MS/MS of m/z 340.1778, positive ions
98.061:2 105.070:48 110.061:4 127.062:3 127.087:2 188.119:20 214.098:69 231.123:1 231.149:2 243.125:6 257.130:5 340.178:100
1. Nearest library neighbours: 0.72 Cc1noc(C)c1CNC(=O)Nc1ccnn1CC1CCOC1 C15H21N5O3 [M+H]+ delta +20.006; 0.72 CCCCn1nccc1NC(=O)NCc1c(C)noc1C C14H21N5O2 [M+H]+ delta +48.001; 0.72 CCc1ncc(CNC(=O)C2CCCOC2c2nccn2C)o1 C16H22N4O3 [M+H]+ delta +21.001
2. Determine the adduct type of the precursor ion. [M+H]+
3. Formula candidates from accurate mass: C16H26N3O3P (-1.9 ppm), C9H23FN9O2P (+2.6 ppm), C18H21N5O2 (+2.9 ppm), C15H27F2NO3S (+7.5 ppm); 32 CHNOPSFCl formulas within 10 ppm
4. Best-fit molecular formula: C18H21N5O2
5. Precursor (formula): C18H22N5O2+
6. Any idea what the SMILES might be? Cc1noc(C)c1CNC(=O)Nc1ccnn1CCc1ccccc1
7. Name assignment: 3-[(3,5-dimethyl-1,2-oxazol-4-yl)methyl]-1-[1-(2-phenylethyl)-1H-pyrazol-5-yl]urea
8. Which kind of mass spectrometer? Bruker timsTOF Pro 2
9. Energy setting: 20 eV
10. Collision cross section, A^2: 180.4
